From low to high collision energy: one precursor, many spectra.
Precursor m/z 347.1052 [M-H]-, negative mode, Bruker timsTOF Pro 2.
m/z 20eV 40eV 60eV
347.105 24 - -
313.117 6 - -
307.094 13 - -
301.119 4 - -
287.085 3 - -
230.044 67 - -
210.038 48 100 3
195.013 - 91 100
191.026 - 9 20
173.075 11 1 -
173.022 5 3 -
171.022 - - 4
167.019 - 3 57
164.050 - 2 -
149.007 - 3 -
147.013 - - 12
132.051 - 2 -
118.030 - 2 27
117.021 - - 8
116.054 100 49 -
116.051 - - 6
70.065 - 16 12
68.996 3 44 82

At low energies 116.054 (C5H10NS-) dominates the spectrum; 195.013 (C9H3F2NO2-) does so at high energies.
FORMULA: C15H19F3N2O2S
SMILES: COc1ccc(C(NC(=O)N(C)C2CCSC2)C(F)(F)F)cc1
NAME: 3-methyl-3-(thiolan-3-yl)-1-[2,2,2-trifluoro-1-(4-methoxyphenyl)ethyl]urea
